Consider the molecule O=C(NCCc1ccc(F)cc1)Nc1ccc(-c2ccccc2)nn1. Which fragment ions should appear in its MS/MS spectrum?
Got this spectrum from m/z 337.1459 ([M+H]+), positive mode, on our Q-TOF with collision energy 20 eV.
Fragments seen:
# INTENSE (over 30%)
172.087 [C10H10N3+], 337.146 [C19H18FN4O+]
# MODERATE (5 to 30%)
198.067 [C11H8N3O+], 257.090
# FAINT (up to 5%)
282.085
Ion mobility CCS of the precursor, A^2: 178.8
